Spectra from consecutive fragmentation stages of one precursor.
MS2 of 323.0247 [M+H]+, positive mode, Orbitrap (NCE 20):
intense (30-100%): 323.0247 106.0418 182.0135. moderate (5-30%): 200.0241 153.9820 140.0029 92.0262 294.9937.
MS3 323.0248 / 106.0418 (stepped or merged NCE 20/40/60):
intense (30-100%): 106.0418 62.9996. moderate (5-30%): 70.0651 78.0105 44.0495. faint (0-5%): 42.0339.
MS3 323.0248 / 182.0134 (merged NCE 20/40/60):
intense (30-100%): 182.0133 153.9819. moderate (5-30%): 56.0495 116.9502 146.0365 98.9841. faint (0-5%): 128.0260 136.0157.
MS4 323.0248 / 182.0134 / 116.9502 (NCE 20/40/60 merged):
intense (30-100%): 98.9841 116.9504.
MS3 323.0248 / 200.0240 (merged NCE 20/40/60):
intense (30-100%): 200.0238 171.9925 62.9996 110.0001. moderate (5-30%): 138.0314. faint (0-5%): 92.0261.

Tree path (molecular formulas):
C9H19Cl3N2O2P+, minus C5H10Cl2NO2P gives C4H9ClN+
What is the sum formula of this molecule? C9H18Cl3N2O2P
What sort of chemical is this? Organoheterocyclic compounds > Oxazaphosphinanes > Isofamides
Write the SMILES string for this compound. O=P1(N(CCCl)CCCl)OCCCN1CCCl
Best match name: Trofosfamide
